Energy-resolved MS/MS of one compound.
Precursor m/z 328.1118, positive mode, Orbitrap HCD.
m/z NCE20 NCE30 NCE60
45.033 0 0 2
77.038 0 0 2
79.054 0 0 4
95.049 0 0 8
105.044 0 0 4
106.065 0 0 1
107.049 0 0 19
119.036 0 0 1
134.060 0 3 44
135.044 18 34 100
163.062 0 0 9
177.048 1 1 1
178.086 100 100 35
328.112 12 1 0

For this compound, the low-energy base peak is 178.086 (C10H12NO2+) and the high-energy base peak is 135.044 (C8H7O2+).
What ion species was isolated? [M+H]+
Molecular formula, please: C17H17N3O2S
Putative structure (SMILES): COc1ccccc1C(=O)NCCn1ccc(-c2cccs2)n1
